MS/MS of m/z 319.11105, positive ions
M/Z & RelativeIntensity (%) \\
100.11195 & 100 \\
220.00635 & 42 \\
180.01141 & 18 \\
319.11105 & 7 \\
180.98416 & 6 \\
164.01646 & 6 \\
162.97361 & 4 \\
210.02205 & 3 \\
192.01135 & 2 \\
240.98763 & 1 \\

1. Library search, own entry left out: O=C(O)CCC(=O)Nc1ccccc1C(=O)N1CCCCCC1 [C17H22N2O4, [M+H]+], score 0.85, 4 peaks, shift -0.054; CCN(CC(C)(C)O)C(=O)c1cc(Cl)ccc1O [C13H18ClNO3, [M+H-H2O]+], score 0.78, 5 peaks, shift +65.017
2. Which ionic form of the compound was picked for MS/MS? [M+H]+
3. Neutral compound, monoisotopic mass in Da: 318.1038
4. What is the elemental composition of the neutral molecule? C16H18N2O3S
5. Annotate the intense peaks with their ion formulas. 220.00635 C10H6NO3S+; 180.01141 C8H6NO2S+; 100.11195 C6H14N+
6. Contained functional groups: amide; benzene ring; piperidine
7. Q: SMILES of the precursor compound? CC1CCCCN1C(=O)Cn1c(=O)sc2ccccc2c1=O
8. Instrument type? Orbitrap ID-X
9. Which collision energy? 20% (normalized)
